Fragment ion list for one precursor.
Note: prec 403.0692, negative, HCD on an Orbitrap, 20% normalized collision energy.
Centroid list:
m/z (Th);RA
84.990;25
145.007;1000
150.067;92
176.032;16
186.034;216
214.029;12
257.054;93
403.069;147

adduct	[M-H]-
formula	C15H15F3N4O4S
name	1-methyl-N-{2-oxo-1-[3-(trifluoromethoxy)phenyl]pyrrolidin-3-yl}-1H-imidazole-4-sulfonamide
smiles	Cn1cnc(S(=O)(=O)NC2CCN(c3cccc(OC(F)(F)F)c3)C2=O)c1
